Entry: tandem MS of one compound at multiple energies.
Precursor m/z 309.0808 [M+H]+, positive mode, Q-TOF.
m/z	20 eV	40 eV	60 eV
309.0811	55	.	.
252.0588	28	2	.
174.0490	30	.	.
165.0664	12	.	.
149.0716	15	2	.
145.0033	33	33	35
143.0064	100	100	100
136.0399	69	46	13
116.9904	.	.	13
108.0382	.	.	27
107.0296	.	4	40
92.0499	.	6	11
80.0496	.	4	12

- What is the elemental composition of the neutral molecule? C15H14ClFN2O2
- Compound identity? N-[(4-chloro-3-fluorophenyl)methyl]-N,6-dimethyl-4-oxo-1,4-dihydropyridine-3-carboxamide
- Structure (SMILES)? Cc1cc(=O)c(C(=O)N(C)Cc2ccc(Cl)c(F)c2)c[nH]1
